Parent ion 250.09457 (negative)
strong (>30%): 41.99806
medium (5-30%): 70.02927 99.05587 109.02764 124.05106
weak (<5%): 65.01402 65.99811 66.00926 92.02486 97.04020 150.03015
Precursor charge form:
[M-H]-
Candidate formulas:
C10H13N5O3 (0.0 ppm), C10H21NO2S2 (+1.9 ppm), C7H14FN5O4 (-4.5 ppm); 4 CHNOPSFCl formulas within 5 ppm
Give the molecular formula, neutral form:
C10H13N5O3
Which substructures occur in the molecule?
lactam, methoxy, urea, piperazine, pyrimidine
Proposed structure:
COc1nccc(NC(=O)N2CCNC(=O)C2)n1
MS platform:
Orbitrap ID-X
Which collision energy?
NCE 60
